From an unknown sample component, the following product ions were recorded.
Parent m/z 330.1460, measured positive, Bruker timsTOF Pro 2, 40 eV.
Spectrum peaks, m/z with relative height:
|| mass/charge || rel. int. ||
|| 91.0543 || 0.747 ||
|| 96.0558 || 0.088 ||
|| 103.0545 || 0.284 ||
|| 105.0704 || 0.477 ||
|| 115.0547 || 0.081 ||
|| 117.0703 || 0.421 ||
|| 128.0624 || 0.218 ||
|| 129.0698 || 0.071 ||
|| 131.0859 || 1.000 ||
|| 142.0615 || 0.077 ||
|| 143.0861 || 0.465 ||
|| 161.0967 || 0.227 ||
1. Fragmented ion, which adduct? [M+H]+
2. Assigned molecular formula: C17H19N3O4
3. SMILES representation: O=C(O)Cn1ccc(NC(=O)C2(c3ccccc3)CCOCC2)n1
